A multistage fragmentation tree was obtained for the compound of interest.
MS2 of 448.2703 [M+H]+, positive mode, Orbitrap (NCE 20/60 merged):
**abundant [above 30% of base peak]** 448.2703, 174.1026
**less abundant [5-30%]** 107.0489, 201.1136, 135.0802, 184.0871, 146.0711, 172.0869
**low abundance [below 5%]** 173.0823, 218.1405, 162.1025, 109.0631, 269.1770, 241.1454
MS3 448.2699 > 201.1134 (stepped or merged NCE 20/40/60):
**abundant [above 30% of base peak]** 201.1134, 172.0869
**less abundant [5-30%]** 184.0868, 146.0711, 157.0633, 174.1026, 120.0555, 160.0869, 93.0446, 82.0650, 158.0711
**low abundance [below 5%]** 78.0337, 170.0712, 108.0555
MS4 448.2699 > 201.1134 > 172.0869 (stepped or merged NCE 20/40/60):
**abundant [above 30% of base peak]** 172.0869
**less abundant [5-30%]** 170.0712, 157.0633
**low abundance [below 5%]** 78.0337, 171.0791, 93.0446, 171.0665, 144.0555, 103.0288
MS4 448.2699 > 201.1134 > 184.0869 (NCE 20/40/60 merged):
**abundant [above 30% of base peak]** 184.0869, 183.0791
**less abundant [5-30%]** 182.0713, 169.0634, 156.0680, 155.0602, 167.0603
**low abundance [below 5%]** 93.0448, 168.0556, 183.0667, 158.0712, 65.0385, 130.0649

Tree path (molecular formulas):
C26H34N5O2+ -(C15H21NO2)-> C11H13N4+ -(CH3N)-> C10H10N3+
C26H34N5O2+ -(C15H21NO2)-> C11H13N4+ -(H3N)-> C11H10N3+
FORMULA: C26H33N5O2
NAME: 1-[3'-(CYCLOPENTYLAMINO)-1'H-SPIRO[PIPERIDINE-4,2'-PYRIDO[2,3-B]PYRAZIN]-1-YL]-2-(4-ETHOXYPHENYL)ETHAN-1-ONE
SMILES: CCOc1ccc(CC(=O)N2CCC3(CC2)Nc2cccnc2N=C3NC2CCCC2)cc1
